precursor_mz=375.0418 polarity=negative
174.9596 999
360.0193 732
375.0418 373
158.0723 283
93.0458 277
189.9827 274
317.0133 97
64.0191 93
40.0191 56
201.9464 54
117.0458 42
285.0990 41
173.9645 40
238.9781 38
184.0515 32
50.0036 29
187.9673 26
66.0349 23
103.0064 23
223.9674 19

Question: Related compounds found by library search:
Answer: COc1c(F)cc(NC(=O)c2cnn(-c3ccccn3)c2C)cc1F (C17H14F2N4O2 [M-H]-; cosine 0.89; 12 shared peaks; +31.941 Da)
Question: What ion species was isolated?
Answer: [M-H]-
Question: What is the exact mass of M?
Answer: 376.0494
Question: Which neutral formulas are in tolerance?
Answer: C11H19F2N2O4PS2 (-0.3 ppm), C17H14Cl2N4O2 (-0.8 ppm), C11H15ClF2N2O8 (+1.5 ppm), C13H12ClF3N6S (+1.6 ppm), C26H7F3 (-2.4 ppm); 89 CHNOPSFCl formulas within 5 ppm
Question: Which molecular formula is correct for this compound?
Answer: C17H14Cl2N4O2
Question: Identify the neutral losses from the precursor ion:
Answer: CH3 (a methyl radical) to 360.0193
Question: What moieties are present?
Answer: amide; methoxy; benzene ring; pyridine; pyrazole; aryl chloride
Question: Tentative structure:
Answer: COc1c(Cl)cc(NC(=O)c2cnn(-c3ccccn3)c2C)cc1Cl
Question: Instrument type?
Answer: Orbitrap ID-X, MSn scans merged into one pseudo-MS2
Question: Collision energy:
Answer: NCE 20/30/40/60 merged
